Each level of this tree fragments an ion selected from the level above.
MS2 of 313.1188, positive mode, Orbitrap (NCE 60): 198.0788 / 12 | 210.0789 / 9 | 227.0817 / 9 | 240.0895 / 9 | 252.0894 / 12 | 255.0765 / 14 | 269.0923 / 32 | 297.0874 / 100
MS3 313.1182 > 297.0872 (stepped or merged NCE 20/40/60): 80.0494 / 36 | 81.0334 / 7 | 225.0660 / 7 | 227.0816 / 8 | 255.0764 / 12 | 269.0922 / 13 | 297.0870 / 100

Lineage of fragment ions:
C17H17N2O4+ -(CH4)-> C16H13N2O4+
1. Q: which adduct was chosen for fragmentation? [M+H]+
2. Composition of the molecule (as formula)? C17H16N2O4
3. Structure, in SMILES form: COc1ccc(-c2nc3ccc(NC(C)=O)cc3o2)cc1OC
4. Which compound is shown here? N-[2-(3,4-dimethoxyphenyl)-1,3-benzoxazol-6-yl]acetamide
